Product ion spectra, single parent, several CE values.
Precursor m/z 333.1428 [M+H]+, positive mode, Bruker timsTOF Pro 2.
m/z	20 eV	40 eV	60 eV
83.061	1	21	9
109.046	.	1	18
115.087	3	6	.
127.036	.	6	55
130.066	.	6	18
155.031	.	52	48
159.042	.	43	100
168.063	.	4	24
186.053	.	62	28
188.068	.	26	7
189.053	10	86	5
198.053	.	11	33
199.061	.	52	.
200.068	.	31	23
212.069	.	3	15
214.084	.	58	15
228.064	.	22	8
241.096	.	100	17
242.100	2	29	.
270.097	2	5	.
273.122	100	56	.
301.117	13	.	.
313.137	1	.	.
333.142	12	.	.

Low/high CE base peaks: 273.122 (C13H16F3N2O+) / 159.042 (C8H6F3+).
Which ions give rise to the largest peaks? 301.117 C14H16F3N2O2+; 273.122 C13H16F3N2O+; 241.096 C12H12F3N2+; 228.064 C11H9F3NO+; 214.084 C11H11F3N+; 212.069 C11H9F3N+; 200.068 C10H9F3N+; 199.061 C10H8F3N+. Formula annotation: C15H19F3N2O3. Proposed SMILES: COC(C(=O)N1CCN(OC)CC1)c1ccccc1C(F)(F)F. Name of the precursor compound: 2-methoxy-1-(4-methoxypiperazin-1-yl)-2-[2-(trifluoromethyl)phenyl]ethan-1-one.
